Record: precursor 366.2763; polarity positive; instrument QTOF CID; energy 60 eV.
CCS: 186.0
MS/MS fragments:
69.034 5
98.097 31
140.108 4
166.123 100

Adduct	[M+H]+
Formula	C20H35N3O3
Fragments	166.123 C10H16NO+; 140.108 C8H14NO+; 98.097 C6H12N+; 69.034 C4H5O+
Groups	amide, tertiary amine, piperidine, morpholine
Smiles	C(C(=O)N1CCCCC1CN1CCOCC1)C(C)NC(=O)C1CCCC1
